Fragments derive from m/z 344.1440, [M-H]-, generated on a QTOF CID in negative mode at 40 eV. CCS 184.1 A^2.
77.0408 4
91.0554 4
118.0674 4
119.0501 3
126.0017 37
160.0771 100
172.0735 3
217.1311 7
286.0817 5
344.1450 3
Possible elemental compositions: C18H23N3O2S (+0.5 ppm), C13H26F2NO5P (-1.1 ppm), C16H28NO3PS (-4.3 ppm), C12H21FN7O2P (+10.0 ppm); 57 CHNOPSFCl formulas within 10 ppm. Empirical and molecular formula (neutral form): C18H23N3O2S. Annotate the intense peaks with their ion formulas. 286.0817 C15H14N2O2S-, 160.0771 C10H10NO-, 126.0017 C5H4NOS-, 91.0554 C7H7-, 77.0408 C6H5-. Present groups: amide, tertiary amine, benzene ring, thiophene. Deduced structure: CN(C)CC(NC(=O)CCNC(=O)c1ccsc1)c1ccccc1.
